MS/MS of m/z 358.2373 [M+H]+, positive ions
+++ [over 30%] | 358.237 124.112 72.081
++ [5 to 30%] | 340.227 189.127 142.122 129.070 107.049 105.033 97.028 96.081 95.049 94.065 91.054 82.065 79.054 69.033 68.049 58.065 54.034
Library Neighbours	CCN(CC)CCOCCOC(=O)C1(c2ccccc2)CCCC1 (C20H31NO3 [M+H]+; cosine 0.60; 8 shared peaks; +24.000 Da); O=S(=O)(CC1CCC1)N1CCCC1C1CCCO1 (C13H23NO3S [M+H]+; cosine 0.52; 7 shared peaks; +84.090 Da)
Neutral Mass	357.2304
Formula	C22H31NO3
Precursor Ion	C22H32NO3+
Rdbe	8
Class	Benzene and substituted derivatives
Smiles	c1ccccc1C(O)(C(=O)OCC#CCN(CC)CC)C1CCCCC1
Name	oxybutynin
Instrument	Orbitrap ID-X, MSn scans merged into one pseudo-MS2
Collision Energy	merged NCE 20/30/40/60
